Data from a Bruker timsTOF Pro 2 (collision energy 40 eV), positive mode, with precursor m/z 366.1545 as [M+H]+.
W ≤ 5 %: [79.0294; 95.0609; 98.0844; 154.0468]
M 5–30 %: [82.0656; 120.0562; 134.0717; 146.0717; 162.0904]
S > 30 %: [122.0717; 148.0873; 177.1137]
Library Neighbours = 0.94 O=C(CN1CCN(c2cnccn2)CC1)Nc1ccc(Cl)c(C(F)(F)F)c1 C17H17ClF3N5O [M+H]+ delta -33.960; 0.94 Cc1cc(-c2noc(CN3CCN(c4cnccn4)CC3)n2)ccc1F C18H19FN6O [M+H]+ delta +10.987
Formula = C17H18F3N5O
Fragments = 177.1137 C9H13N4+, 148.0873 C8H10N3+, 146.0717 C8H8N3+, 134.0717 C7H8N3+, 122.0717 C6H8N3+, 98.0844 C5H10N2+, 95.0609 C5H7N2+, 82.0656 C5H8N+
Name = 2-[4-(pyrazin-2-yl)piperazin-1-yl]-N-[2-(trifluoromethyl)phenyl]acetamide
Smiles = O=C(CN1CCN(c2cnccn2)CC1)Nc1ccccc1C(F)(F)F
